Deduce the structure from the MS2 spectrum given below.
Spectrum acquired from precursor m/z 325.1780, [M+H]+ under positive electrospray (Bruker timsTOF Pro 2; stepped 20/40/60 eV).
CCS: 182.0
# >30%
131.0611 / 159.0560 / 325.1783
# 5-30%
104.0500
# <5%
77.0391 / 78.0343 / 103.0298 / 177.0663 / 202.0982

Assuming [M+H]+, subtracting the adduct gives 325.1780 - 1.0073 = 324.1707 Da for the neutral.
We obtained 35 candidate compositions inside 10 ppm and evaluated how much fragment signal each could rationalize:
C14H21FN6O2 -0.9 ppm, 100%
C15H25N4O2P -2.4 ppm, 100%
C17H20N6O +2.7 ppm, 100%
C14H24N6OS -7.7 ppm, 100%
Rather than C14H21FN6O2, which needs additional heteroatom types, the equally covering C17H20N6O is selected (+2.7 ppm, RDBE 11).
Main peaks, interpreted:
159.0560 C9H7N2O+, loss of C8H14N4
131.0611 C8H7N2+, loss of C9H14N4O
103.0298 C6H3N2+, loss of C11H18N4O
The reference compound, Cc1cccc2nc(C(=O)N3CCn4c(nnc4C(C)C)C3)cn12, has the formula C17H20N6O.
